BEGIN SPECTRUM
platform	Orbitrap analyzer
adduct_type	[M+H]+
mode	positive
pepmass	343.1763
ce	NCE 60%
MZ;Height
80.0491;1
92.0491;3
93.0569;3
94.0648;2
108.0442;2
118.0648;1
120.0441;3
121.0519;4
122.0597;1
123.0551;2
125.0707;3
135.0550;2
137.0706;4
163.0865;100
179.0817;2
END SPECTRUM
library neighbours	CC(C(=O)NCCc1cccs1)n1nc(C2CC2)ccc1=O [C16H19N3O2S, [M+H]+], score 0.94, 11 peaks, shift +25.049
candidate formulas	C18H22N4O3 (-0.5 ppm), C11H22N10OS (-2.5 ppm), C11H28ClN6O2P (-2.8 ppm); 24 CHNOPSFCl formulas within 5 ppm
formula	C18H22N4O3
fragments	163.0865 C9H11N2O+; 137.0706 C7H9N2O+; 93.0569 C6H7N+
rdbe	10
smiles	C(NC(=O)C(C)n1nc(C2CC2)ccc1=O)c1ccnc(OCC)c1
